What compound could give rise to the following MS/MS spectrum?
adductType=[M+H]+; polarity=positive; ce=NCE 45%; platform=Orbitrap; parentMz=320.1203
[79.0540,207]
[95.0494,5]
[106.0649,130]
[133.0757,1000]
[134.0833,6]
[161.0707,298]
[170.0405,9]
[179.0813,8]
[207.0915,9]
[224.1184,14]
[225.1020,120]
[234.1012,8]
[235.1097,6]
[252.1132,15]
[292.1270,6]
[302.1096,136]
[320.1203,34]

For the [M+H]+ case the neutral comes to 320.1203 - 1.0073 = 319.1130 Da.
Formula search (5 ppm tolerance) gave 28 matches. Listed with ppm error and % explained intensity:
C16H15F2N3O2 -0.7 ppm, 100%
C19H14FN3O +2.9 ppm, 99%
C12H22N3O3PS +3.4 ppm, 99%
C9H12F3N9O +4.2 ppm, 99%
C11H18FN5O3S +5.0 ppm, 99%
No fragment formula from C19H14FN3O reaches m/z 292.1270, yet C16H15F2N3O2 explains it as C15H16F2N3O+.
Formula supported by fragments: C16H15F2N3O2, -0.7 ppm, RDBE 10.
Here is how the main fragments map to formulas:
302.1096 C16H14F2N3O+, loss of water (H2O)
161.0707 C9H9N2O+, loss of C7H7F2NO
133.0757 C8H9N2+, loss of C8H7F2NO2
79.0540 C6H7+, loss of C10H9F2N3O2
Fragment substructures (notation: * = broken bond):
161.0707 *C(=O)c1ncnc2c1CCCC2
133.0757 *c1ncnc2c1CCCC2
79.0540 *c1cccc(*)c1
ID: O=C(Nc1cccc(OC(F)F)c1)c1ncnc2c1CCCC2  FORMULA: C16H15F2N3O2
